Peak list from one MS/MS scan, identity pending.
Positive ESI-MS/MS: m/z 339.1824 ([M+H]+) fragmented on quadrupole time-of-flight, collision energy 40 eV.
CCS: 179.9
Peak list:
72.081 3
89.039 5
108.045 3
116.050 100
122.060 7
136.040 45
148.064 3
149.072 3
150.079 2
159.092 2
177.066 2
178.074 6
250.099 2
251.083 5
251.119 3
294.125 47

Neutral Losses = C2H7N (dimethylamine or ethylamine) to 294.125
Formula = C19H22N4O2
Smiles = Cc1ccc(C(=O)N(CCN(C)C)Cc2cccc(C#N)c2)c(=O)[nH]1
